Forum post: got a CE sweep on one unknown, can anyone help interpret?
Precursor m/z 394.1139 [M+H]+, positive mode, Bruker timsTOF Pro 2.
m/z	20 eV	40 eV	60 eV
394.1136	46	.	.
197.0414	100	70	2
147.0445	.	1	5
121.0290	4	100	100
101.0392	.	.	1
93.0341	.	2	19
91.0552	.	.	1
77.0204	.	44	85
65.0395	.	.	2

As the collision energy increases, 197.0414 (C10H7F2O2+) gives way to 121.0290 (C7H5O2+) as the dominant ion.
{"formula": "C19H18ClF2N3O2", "smiles": "O=C(c1ccc(OC2CC2(F)F)cc1)N1CCC(c2ncc(Cl)cn2)CC1"}
